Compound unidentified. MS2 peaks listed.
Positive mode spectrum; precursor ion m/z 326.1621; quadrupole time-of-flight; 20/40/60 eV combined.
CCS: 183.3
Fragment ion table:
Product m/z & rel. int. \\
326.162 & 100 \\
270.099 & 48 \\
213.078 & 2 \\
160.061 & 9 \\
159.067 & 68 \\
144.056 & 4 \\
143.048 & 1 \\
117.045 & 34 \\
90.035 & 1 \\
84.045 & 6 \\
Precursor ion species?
[M+H]+
Which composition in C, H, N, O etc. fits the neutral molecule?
C17H19N5O2
Annotation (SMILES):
CC(C)(C)N1CC(c2nc(-c3nccc4[nH]ccc34)no2)CC1=O
